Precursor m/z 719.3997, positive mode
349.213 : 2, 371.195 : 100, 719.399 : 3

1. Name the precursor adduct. [2M+Na]+
2. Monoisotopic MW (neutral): 348.2049
3. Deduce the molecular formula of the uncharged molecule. C19H28N2O4
4. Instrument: Bruker timsTOF Pro 2
5. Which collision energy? 20 eV
6. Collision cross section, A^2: 267.3
